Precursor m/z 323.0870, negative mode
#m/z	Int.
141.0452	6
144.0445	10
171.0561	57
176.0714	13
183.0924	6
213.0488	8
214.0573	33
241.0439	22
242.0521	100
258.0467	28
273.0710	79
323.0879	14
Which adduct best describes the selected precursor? [M-H]-
Proposed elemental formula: C15H17FN2O3S
Enter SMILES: C(O)Cc1csc(NC(=O)C(C)(OC)c2ccccc2F)n1
Instrument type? Bruker timsTOF Pro 2
Collision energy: stepped 20/40/60 eV
CCS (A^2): 176.4
